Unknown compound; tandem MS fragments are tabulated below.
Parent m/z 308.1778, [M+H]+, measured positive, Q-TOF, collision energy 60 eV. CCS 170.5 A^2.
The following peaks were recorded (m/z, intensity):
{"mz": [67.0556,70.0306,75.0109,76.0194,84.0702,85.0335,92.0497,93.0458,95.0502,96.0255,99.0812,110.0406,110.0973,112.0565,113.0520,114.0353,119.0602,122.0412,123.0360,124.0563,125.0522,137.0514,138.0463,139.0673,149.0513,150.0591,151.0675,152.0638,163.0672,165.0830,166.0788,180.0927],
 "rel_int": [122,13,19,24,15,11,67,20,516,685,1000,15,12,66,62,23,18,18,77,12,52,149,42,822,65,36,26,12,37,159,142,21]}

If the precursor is [M+H]+, then M = 308.1778 - 1.0073 = 307.1705 Da.
17 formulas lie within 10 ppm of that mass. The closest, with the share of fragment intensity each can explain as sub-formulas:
C17H26NO2P +1.3 ppm, 75%
C16H22FN3O2 +3.0 ppm, 96%
C9H19F2N9O +8.0 ppm, 79%
C11H25N5O3S +8.8 ppm, 72%
C16H22FN3O2 is favoured by the fragmentation data (+3.0 ppm; RDBE 7).
Fragment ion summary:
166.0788 C8H9FN3+, loss of C8H14O2
165.0830 C9H10FN2+, loss of C7H13NO2
139.0673 C7H8FN2+, loss of C9H15NO2
137.0514 C7H6FN2+, loss of C9H17NO2
99.0812 C6H11O+, loss of C10H12FN3O
96.0255 C5H3FN+, loss of C11H20N2O2
67.0556 C5H7+, loss of C11H16FN3O2
Record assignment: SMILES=c1cc(F)nc(N2CCN(C(=O)C3(OC)CCCC3)CC2)c1; formula=C16H22FN3O2
